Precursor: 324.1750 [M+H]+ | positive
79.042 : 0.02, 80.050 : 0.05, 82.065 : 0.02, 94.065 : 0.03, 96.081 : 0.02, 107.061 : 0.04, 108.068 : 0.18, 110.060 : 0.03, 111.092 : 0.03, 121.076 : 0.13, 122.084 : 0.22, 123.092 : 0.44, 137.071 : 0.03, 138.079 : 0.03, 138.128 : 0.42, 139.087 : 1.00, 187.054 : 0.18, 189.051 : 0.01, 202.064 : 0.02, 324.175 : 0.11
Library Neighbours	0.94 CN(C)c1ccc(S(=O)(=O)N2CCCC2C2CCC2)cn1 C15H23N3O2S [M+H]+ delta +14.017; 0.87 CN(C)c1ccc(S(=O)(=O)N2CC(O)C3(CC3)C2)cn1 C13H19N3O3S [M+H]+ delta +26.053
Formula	C16H25N3O2S
Smiles	CN(C)c1ccc(S(=O)(=O)N2CCCC3(CCCC3)C2)cn1
Name	5-{7-azaspiro[4.5]decane-7-sulfonyl}-N,N-dimethylpyridin-2-amine
Instrument	Bruker timsTOF Pro 2
Collision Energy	40 eV
Ccs	182.2
